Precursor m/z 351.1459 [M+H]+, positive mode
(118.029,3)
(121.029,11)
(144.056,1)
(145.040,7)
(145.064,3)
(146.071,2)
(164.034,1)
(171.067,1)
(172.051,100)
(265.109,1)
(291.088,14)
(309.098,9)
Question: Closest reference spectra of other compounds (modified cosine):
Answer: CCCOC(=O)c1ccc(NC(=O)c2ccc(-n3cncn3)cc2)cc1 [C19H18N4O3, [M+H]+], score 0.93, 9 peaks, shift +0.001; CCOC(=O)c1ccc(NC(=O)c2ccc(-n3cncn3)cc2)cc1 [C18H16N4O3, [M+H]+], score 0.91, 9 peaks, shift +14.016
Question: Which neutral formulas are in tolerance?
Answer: C14H21F3N4OS (-0.6 ppm), C19H18N4O3 (+2.1 ppm), C9H25ClFN6O3P (-3.4 ppm); 74 CHNOPSFCl formulas within 10 ppm
Question: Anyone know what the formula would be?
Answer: C19H18N4O3
Question: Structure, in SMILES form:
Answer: N(C(=O)c1ccc(-n2cncn2)cc1)c1ccc(C(=O)OC(C)C)cc1
Question: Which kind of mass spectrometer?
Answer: Bruker timsTOF Pro 2
Question: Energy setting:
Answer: 40 eV
Question: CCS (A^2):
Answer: 206.8
